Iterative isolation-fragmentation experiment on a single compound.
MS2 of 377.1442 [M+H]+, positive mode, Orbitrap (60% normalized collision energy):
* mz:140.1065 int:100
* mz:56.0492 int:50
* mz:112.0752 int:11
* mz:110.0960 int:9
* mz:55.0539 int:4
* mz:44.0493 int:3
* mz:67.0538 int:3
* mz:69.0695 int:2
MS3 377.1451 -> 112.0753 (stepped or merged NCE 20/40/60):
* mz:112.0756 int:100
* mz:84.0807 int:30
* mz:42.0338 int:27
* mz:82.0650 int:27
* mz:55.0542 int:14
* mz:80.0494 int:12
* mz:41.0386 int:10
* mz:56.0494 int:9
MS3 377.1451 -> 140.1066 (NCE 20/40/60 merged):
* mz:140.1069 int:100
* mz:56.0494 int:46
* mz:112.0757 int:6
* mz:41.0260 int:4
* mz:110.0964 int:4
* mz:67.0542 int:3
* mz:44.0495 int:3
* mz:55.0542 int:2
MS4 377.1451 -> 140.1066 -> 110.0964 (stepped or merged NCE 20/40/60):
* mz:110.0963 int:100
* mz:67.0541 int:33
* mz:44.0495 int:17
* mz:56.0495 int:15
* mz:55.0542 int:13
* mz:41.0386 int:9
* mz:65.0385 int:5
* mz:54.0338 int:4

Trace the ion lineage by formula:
C18H22FN4O2S+ -(C12H12FN3OS)-> C6H10NO+
C18H22FN4O2S+ -(C10H8FN3OS)-> C8H14NO+ -(CH2O)-> C7H12N+
Formula	C18H21FN4O2S
Smiles	O=C(NCc1ccc(F)cc1)c1nnc(CN2CCOC3(CCC3)C2)s1
